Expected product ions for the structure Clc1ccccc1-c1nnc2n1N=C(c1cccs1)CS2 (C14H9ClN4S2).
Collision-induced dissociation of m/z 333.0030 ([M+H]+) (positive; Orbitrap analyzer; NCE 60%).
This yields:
+++ over 30%: 137.0025, 138.0103, 224.0045 [C9H7ClN3S+]. ++ 5 to 30%: 43.0291, 57.9871 [C2H2S+], 58.9949, 59.9901, 87.0009, 110.0057 [C5H4NS+], 130.0398, 180.0323 [C8H7ClN3+], 194.9778 [C8H4ClN2S+].
